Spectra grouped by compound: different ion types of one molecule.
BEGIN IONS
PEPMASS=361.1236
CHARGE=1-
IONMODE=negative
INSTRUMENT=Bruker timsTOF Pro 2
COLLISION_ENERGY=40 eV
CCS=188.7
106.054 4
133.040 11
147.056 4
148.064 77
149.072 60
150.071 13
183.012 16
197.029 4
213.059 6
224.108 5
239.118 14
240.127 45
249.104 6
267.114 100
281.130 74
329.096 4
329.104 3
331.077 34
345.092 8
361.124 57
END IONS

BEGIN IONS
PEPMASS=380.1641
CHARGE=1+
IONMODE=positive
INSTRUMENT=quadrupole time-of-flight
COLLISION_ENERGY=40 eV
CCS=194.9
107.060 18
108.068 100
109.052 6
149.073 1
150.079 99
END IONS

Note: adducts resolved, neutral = 362.1309 from 361.1236 as [M-H]-; 362.1303 from 380.1641 as [M+NH4]+.
{"formula": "C18H22N2O4S", "fragments": "from the [M+NH4]+ precursor, 150.079 C8H10N2O+; 108.068 C6H8N2+; 107.060 C6H7N2+", "name": "N-{4-[2-methoxy-5-(propan-2-yl)benzenesulfonamido]phenyl}acetamide", "smiles": "COc1ccc(C(C)C)cc1S(=O)(=O)Nc1ccc(NC(C)=O)cc1"}
